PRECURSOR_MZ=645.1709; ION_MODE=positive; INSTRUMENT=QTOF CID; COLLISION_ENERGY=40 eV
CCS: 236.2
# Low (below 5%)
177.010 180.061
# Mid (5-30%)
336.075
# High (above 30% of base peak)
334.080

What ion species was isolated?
[2M+Na]+
Suggest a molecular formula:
C14H15F2N3OS
Annotation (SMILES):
Cc1nc(CNC(=O)NCCc2c(F)cccc2F)cs1
